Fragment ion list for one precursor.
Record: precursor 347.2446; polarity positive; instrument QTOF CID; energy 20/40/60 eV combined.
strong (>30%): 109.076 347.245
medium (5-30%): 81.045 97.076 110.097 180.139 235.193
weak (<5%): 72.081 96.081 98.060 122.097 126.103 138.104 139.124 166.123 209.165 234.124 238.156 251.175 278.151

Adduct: [M+H]+
Formula: C19H30N4O2
Smiles: CCn1ccnc1CN(C(=O)C1CCCOC1)C1CC12CCNCC2
